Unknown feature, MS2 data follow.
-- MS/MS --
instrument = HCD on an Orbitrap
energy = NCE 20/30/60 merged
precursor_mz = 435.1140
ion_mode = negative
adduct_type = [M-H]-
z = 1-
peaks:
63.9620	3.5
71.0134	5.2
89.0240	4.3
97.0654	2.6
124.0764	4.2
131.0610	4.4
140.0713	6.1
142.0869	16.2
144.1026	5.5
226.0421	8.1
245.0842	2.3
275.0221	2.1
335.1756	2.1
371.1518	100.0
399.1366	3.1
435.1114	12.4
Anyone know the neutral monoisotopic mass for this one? 436.1224. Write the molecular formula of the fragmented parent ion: C21H24ClN2O4S-. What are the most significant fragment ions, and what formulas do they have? 371.1518 C21H24ClN2O2-, 226.0421 C14H9ClN-, 144.1026 C7H14NO2-, 142.0869 C7H12NO2-, 71.0134 C3H3O2-. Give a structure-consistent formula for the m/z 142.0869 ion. C7H12NO2-. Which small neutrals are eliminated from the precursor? O2S (sulfur dioxide) to 371.1518. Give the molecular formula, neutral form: C21H25ClN2O4S. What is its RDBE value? 10. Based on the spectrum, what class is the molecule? Fatty Acyls / Fatty acids and conjugates. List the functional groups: carboxylic acid; secondary amine; aniline nitrogen; sulfonamide; benzene ring; aryl chloride. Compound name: Tianeptine. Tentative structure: C1(NCCCCCCC(=O)O)c2ccccc2N(C)S(=O)(=O)c2cc(Cl)ccc21.
